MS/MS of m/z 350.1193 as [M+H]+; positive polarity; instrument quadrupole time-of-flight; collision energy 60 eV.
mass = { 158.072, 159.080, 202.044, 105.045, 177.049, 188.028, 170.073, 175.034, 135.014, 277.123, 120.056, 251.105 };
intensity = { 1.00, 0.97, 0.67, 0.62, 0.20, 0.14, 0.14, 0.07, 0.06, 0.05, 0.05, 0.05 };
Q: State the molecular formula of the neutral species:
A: C17H15N7S
Q: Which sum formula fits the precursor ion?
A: C17H16N7S+
Q: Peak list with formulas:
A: 202.044 C10H8N3S+, 188.028 C9H6N3S+, 170.073 C10H8N3+, 158.072 C9H8N3+
Q: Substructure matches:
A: pyridine, pyrimidine
Q: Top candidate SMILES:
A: Cc1cc(Sc2nc3nc(C)cc(C)n3n2)nc(-c2cccnc2)n1
